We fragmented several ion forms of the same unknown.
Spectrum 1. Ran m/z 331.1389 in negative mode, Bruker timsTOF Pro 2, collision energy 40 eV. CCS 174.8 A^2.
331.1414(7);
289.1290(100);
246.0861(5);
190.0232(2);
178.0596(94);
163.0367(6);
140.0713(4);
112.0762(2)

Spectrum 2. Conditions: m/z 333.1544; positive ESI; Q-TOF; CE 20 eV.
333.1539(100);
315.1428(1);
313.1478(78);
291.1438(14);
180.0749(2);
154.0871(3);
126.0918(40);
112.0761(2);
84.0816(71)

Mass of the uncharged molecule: 332.1462 from 331.1389 as [M-H]-; 332.1471 from 333.1544 as [M+H]+.
Q: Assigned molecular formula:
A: C14H19F3N4O2
Q: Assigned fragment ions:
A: from the [M-H]- precursor, 289.1290 C12H16F3N4O-, 246.0861 C10H11F3N3O-, 178.0596 C6H7F3N3-, 140.0713 C7H10NO2-
Q: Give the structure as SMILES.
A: CC1(C(=O)Nc2c(C)c(C(F)(F)F)nn2C)CCN(C(C)=O)C1
